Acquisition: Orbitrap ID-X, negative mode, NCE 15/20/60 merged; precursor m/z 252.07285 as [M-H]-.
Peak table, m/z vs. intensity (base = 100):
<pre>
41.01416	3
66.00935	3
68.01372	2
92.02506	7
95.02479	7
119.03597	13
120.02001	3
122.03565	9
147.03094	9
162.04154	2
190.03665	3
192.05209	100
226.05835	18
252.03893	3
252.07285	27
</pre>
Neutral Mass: 253.0811
Precursor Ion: C9H10N5O4-
Fragments: 192.05209 C7H6N5O2-, 147.03094 C6H3N4O-, 119.03597 C5H3N4-
Formula: C9H11N5O4
Rdbe: 7
Class: Pterins and derivatives
Groups: alcohol, aniline nitrogen, pyrimidine
Name: neopterin
Smiles: C(O)(CO)C(O)c1cnc2[nH]c(N)nc(=O)c2n1
